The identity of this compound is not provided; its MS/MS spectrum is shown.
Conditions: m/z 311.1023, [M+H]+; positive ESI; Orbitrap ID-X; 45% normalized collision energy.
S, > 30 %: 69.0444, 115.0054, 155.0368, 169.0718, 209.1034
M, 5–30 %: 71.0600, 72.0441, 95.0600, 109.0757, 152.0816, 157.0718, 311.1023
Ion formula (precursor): C12H16ClN6O2+. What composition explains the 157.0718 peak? C5H9N4O2+. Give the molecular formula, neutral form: C12H15ClN6O2. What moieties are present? methoxy, aniline nitrogen, pyrazole, aryl chloride. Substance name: 2-{3-[(4-chloro-1H-pyrazol-1-yl)methyl]azetidin-1-yl}-4,6-dimethoxy-1,3,5-triazine. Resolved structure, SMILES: COc1nc(OC)nc(N2CC(Cn3cc(Cl)cn3)C2)n1.
